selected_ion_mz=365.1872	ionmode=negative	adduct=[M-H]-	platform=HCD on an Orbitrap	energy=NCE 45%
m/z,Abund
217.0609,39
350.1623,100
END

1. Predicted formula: C22H26N2O3
2. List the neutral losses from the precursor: CH3 (a methyl radical) to 350.1623
3. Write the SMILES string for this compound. C1(=O)CCCN1c1cc(NC(=O)c2ccc(C(C)(C)C)cc2)ccc1OC
